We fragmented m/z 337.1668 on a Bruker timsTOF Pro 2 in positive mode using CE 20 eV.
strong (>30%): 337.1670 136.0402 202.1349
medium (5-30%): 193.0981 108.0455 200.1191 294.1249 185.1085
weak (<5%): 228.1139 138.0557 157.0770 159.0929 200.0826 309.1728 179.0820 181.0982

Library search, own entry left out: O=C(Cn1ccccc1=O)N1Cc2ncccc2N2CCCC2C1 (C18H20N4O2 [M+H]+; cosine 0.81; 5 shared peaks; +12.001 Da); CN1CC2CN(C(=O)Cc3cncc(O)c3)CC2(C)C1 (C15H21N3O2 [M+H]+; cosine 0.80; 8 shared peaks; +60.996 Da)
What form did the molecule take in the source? [M+H]+
Which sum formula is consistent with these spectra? C19H20N4O2
Output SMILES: c1(N2CCCN(C(=O)c3conc3C3CC3)CC2)ccccc1C#N
